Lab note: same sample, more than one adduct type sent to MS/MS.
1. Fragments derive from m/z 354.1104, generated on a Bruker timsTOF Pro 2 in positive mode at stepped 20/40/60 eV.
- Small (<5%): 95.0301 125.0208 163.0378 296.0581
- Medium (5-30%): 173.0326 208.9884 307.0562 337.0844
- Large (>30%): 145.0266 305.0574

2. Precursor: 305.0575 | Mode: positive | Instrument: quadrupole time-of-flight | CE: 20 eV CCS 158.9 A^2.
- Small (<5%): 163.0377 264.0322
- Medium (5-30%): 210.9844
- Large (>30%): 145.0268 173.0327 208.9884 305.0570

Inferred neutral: 336.0766 from 354.1104 as [M+NH4]+, 336.0764 from 305.0575 as [M+H-CH3OH]+
formula: C13H15F3N2O3S
fragments: from the [M+H-CH3OH]+ precursor, 208.9884 C7H4F3O2S+; 145.0268 C7H4F3+
smiles: COCCN(CCC#N)S(=O)(=O)c1cccc(C(F)(F)F)c1
